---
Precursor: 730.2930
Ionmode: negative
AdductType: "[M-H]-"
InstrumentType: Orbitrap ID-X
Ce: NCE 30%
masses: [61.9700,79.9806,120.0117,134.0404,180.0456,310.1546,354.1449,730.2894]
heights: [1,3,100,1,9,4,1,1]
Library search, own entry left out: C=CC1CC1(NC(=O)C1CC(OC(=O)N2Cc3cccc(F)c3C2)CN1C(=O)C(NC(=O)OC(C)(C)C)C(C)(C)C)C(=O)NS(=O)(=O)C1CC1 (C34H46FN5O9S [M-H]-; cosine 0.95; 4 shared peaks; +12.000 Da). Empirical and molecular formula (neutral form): C35H46FN5O9S. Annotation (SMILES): CC(C)(C)OC(=O)NC1CCCCCC=CC2CC2(C(=O)NS(=O)(=O)C2CC2)NC(=O)C2CC(OC(=O)N3Cc4cccc(F)c4C3)CN2C1=O. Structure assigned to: Danoprevir.
